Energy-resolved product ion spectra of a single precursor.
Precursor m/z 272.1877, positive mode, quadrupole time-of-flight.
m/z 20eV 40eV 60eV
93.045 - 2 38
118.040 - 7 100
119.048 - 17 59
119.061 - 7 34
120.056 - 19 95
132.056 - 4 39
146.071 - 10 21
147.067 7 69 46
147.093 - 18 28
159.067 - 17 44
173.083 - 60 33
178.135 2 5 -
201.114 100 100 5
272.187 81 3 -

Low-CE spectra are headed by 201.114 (C11H13N4+); high-CE spectra are headed by 118.040 (C6H4N3+).
Which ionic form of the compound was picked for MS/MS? [M+H]+
Assign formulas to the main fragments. 201.114 C11H13N4+; 173.083 C9H9N4+; 159.067 C8H7N4+; 147.067 C7H7N4+; 146.071 C8H8N3+; 132.056 C7H6N3+; 120.056 C6H6N3+; 119.048 C6H5N3+
So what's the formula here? C15H21N5
Deduced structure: c1cn2nc(N3CCCC(N4CCCC4)C3)ccc2n1
Assigned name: 1-{imidazo[1,2-b]pyridazin-6-yl}-3-(pyrrolidin-1-yl)piperidine
